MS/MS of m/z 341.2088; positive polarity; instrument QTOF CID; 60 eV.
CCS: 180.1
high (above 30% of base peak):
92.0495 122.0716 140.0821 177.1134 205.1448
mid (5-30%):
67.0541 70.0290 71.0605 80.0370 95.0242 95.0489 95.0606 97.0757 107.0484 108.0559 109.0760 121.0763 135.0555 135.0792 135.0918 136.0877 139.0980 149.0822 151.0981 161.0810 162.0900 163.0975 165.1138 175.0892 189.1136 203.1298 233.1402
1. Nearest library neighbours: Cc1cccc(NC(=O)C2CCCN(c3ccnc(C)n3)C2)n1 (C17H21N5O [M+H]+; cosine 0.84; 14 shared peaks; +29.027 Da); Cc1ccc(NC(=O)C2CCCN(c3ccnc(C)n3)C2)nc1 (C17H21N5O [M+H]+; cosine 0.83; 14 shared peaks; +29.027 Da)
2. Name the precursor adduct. [M+H]+
3. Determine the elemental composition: C18H24N6O
4. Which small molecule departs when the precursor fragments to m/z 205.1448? C7H8N2O
5. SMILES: Cc1ccc(NC(=O)C2CCCN(c3ccnc(N(C)C)n3)C2)nc1
